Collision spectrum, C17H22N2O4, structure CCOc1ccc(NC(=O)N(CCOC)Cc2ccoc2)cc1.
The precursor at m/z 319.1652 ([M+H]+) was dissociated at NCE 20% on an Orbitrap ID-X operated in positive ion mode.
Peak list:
TALL: 76.075 [C3H10NO+], 81.033 [C5H5O+], 156.102 [C8H14NO2+] | MEDIUM: 44.049 [C2H6N+], 74.060 [C3H8NO+], 124.075 [C7H10NO+], 150.091, 218.117
